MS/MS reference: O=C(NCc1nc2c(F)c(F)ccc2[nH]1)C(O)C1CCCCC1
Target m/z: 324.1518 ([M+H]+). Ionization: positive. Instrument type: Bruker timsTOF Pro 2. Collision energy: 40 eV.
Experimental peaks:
(95.0863,12%) (C7H11+), (167.0424,100%) (C8H5F2N2+), (184.0685,7%) (C8H8F2N3+)
CCS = 177.6
